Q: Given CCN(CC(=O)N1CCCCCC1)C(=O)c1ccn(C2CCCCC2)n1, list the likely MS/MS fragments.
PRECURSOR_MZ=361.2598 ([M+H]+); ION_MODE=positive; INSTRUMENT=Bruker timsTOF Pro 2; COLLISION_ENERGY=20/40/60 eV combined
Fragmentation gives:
- Big peaks: 95.024 [C4H3N2O+], 180.077 [C8H10N3O2+], 152.082 [C7H10N3O+]
- Mid-size peaks: 262.155 [C14H20N3O2+], 361.260 [C20H33N4O2+], 177.103 [C10H13N2O+]
- Small peaks: 279.182 [C14H23N4O2+], 100.112 [C6H14N+]
Collision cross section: 188.5
